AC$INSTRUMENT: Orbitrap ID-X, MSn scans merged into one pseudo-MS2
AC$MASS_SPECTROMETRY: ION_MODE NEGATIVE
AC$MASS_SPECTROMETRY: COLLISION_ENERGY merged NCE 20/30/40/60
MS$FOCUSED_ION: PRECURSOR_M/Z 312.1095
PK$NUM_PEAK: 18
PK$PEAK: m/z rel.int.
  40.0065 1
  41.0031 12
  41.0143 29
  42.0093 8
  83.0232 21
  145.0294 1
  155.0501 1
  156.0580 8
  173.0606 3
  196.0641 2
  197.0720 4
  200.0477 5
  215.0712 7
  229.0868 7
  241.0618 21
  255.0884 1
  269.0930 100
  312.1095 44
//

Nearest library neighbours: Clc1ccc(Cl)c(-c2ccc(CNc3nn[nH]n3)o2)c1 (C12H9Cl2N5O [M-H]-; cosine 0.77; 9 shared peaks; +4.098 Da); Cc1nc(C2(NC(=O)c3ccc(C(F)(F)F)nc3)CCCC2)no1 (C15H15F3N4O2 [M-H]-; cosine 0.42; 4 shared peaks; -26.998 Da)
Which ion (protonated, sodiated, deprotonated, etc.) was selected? [M-H]-
What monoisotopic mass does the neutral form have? 313.1175
Possible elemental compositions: C7H16F5N5O3 (-1.8 ppm), C15H15N5O3 (-2.3 ppm), C12H21F2NO4S (+2.7 ppm); 19 CHNOPSFCl formulas within 5 ppm
Q: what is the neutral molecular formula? C15H15N5O3
Structure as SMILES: c1cc(-c2ccc(CNc3nn[nH]n3)o2)ccc1C(=O)OCC
